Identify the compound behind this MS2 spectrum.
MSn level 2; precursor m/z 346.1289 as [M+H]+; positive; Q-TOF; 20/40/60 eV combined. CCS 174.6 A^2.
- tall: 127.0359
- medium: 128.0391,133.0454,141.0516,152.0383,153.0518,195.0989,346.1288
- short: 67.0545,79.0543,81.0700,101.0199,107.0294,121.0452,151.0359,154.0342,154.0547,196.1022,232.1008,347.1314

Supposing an [M+H]+ ion, M works out to 346.1289 - 1.0073 = 345.1216 Da.
Taking C16H21F2NO3S from the 66 candidates at 10 ppm (+1.7 ppm error, RDBE 6).
Proposed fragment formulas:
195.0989 C12H13F2+, loss of C4H9NO3S
153.0518 C9H7F2+, loss of C7H15NO3S
152.0383 C4H10NO3S+, loss of C12H12F2
141.0516 C8H7F2+, loss of C8H15NO3S
127.0359 C7H5F2+, loss of C9H17NO3S
81.0700 C6H9+, loss of C10H13F2NO3S
Substructure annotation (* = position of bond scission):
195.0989 *CC1(c2c(F)cccc2F)CCCC1
152.0383 *NC(=O)CS(=O)(=O)CC
81.0700 *CC1(*)CCCC1
The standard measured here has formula C16H21F2NO3S and structure CCS(=O)(=O)CC(=O)NCC1(c2c(F)cccc2F)CCCC1.
